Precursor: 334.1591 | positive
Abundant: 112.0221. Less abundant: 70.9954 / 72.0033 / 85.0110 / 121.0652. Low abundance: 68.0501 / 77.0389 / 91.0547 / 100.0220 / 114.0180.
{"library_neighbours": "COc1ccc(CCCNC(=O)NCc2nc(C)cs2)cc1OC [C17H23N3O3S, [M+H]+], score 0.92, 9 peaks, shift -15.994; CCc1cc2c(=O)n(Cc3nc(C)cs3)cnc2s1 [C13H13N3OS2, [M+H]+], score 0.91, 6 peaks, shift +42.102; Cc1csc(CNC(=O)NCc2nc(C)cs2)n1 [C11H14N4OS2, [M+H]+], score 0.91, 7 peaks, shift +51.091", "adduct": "[M+H]+", "neutral_mass": "333.1511", "formula": "C17H23N3O2S", "precursor_ion": "C17H24N3O2S+", "rdbe": "8", "smiles": "COc1ccc(CCC(C)NC(=O)NCc2nc(C)cs2)cc1", "instrument": "Bruker timsTOF Pro 2", "collision_energy": "60 eV", "ccs": "174.9"}
